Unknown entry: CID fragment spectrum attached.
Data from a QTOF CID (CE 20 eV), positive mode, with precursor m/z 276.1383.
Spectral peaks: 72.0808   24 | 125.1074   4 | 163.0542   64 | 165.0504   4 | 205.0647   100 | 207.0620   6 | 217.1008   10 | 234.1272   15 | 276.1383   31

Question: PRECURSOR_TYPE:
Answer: [M+H]+
Question: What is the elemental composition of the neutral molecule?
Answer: C11H21N3O3S
Question: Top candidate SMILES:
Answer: CC(=O)NC1CCCN(S(=O)(=O)N2CCCC2)C1
